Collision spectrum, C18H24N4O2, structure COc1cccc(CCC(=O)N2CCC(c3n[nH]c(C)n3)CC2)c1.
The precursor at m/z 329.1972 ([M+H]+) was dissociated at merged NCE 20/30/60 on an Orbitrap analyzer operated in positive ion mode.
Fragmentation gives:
Major: 167.1290 [C8H15N4+]; 329.1969 [C18H25N4O2+]. Moderate: 105.0695 [C8H9+]; 121.0645 [C8H9O+]; 135.0802 [C9H11O+]; 150.1022 [C8H12N3+]; 165.1133 [C8H13N4+]. Minor: 82.0648 [C5H8N+]; 84.0553 [C3H6N3+]; 110.0709 [C5H8N3+]; 124.0865 [C6H10N3+]; 163.0754 [C10H11O2+].
